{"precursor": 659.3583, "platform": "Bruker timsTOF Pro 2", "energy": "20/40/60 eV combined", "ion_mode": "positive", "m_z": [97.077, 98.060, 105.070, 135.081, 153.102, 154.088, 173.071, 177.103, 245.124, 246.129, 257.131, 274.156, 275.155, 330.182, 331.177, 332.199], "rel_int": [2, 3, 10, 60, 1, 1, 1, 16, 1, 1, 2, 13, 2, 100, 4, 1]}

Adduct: [2M+H]+
Neutral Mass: 329.1739
Formula: C18H23N3O3
Precursor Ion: C36H47N6O6+
Fragments: 330.182 C18H24N3O3+; 177.103 C10H13N2O+; 135.081 C9H11O+
Smiles: O=C(CC)N1CCC(c2nc(Cc3cc(C)ccc3OC)no2)C1
